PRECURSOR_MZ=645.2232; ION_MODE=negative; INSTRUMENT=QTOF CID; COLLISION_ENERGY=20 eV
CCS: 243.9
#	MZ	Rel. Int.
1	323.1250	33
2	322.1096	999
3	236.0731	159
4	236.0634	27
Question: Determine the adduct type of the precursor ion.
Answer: [2M-H]-
Question: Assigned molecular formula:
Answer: C19H17NO4
Question: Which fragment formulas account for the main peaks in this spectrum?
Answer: 322.1096 C19H16NO4-, 236.0731 C15H10NO2-
Question: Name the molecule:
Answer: 2-{[5-(3-cyanophenyl)-2,3-dihydro-1-benzofuran-6-yl]oxy}-2-methylpropanoic acid
Question: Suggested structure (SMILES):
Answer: c1ccc(-c2cc3c(cc2OC(C)(C)C(=O)O)OCC3)cc1C#N
